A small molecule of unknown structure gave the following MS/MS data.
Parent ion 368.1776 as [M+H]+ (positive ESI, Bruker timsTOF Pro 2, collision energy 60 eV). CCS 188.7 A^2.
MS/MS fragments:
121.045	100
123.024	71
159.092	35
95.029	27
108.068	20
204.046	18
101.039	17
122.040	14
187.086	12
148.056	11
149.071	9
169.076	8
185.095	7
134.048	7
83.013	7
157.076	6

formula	C21H22FN3O2
smiles	C(C)(C)N(C)c1ccccc1NC(=O)Cc1coc(-c2ccc(F)cc2)n1
